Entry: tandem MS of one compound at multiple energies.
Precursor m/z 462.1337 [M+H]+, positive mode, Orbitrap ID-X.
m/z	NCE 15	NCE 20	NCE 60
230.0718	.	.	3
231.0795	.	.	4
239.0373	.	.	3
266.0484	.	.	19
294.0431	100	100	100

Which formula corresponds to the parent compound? C24H20ClN5O3. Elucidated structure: COc1ccc(CNC(=O)c2cc(-c3cncc(Cl)c3)cnc2-c2ccccn2)nc1OC.
